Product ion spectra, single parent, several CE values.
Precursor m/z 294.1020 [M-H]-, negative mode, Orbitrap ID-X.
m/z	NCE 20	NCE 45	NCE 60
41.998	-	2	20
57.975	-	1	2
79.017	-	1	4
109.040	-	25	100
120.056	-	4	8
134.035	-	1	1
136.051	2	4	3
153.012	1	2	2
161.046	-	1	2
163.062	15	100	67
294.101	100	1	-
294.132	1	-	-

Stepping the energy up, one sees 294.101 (C12H16N5O2S-) lose its lead to 109.040 (C5H5N2O-).
- Which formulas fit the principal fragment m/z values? 109.040 C5H5N2O-, 41.998 CNO-
- Neutral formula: C12H17N5O2S
- Any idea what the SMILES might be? COC(C)(C)c1nsc(NCc2nc(C)cc(=O)[nH]2)n1
